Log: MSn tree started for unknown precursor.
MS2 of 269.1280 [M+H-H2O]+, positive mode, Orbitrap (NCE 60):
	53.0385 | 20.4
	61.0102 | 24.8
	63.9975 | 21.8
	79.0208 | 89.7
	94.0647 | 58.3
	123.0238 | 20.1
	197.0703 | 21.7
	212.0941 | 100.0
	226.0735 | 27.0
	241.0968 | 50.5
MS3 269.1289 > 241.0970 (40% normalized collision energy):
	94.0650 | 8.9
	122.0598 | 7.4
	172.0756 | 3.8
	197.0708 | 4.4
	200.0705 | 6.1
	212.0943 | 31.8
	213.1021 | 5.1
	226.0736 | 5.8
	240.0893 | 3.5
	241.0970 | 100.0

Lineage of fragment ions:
C16H17N2O2+ -(C2H4)-> C14H13N2O2+
Q: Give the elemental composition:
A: C16H18N2O3
Q: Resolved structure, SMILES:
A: CCOc1ccc(C(=O)Nc2c(C)ccn(C)c2=O)cc1
